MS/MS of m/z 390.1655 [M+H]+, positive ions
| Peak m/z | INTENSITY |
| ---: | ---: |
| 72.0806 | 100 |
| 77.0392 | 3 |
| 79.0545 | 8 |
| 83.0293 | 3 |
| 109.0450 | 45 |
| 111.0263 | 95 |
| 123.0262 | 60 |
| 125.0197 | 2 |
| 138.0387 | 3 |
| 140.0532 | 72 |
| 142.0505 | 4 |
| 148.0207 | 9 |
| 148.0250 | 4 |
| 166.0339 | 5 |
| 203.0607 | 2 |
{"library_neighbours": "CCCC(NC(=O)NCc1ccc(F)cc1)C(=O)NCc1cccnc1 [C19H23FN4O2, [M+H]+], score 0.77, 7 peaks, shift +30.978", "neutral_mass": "389.1573", "candidate_formulas": "C14H30Cl2FN5S (-0.2 ppm), C20H24FN3O2S (+2.3 ppm), C22H22F3NO2 (-5.2 ppm); 104 CHNOPSFCl formulas within 10 ppm", "formula": "C20H24FN3O2S", "fragments": "140.0532 C7H10NS+; 123.0262 C7H7S+; 111.0263 C6H7S+; 109.0450 C7H6F+; 72.0806 C4H10N+", "smiles": "Fc1ccc(CNC(=O)NC(CCC)C(=O)N2CCc3sccc3C2)cc1", "instrument": "Bruker timsTOF Pro 2", "collision_energy": "60 eV", "ccs": "194.7"}
